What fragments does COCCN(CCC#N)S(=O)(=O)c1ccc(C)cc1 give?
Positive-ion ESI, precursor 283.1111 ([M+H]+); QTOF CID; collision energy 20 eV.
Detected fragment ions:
strong (>30%): 173.023
medium (5-30%): 88.075 91.054 147.046 155.014 251.090
weak (<5%): 140.018
